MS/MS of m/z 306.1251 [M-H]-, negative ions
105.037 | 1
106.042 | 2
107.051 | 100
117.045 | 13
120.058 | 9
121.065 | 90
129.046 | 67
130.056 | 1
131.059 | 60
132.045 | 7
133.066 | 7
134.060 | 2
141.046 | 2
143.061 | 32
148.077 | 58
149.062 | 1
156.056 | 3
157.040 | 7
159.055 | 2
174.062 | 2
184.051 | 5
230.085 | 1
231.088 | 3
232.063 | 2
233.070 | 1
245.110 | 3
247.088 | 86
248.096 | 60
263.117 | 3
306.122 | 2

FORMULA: C18H17N3O2
GROUPS: amide, benzene ring, pyridine
SMILES: Cc1ccc2c(c1)C(NC(=O)Cc1c[nH]c3ncccc13)CO2
NAME: N-(5-methyl-2,3-dihydro-1-benzofuran-3-yl)-2-{1H-pyrrolo[2,3-b]pyridin-3-yl}acetamide
INSTRUMENT: Bruker timsTOF Pro 2
COLLISION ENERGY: 40 eV
CCS: 171.5
